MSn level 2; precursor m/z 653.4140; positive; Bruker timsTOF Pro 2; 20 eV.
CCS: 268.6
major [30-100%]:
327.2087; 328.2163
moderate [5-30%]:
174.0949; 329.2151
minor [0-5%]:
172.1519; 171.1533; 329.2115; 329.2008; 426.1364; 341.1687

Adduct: [2M+H]+. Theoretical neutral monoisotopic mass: 326.2028. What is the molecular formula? C17H30N2O2S. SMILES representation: O=C(NC1CCCCCCC1)NC1CCOC2(CCSC2)C1.
